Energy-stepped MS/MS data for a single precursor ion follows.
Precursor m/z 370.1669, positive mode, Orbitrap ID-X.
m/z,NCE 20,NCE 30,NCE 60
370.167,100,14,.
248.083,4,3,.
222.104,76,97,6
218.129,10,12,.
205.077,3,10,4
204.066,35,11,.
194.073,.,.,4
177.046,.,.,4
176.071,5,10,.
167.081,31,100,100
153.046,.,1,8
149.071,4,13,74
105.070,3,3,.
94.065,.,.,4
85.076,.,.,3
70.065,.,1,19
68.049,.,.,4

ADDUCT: [M+H]+
FRAGMENTS: 222.104 C11H13FN3O+, 218.129 C12H16N3O+, 149.071 C8H9N2O+, 70.065 C4H8N+
FORMULA: C19H20FN5O2
SMILES: O=C(c1n[nH]c2c1CCCC2)N1CCC(Nc2nc3c(F)cccc3o2)C1
